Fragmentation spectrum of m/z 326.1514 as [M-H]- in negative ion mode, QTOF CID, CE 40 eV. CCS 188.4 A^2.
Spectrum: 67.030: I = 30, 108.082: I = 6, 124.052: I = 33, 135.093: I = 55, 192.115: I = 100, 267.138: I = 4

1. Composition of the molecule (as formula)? C18H21N3O3
2. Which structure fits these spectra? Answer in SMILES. C1(n2nccc2C(=O)N(C)Cc2ccc(C(=O)O)cc2)CCCC1
3. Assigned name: 4-{[1-(1-cyclopentyl-1H-pyrazol-5-yl)-N-methylformamido]methyl}benzoic acid
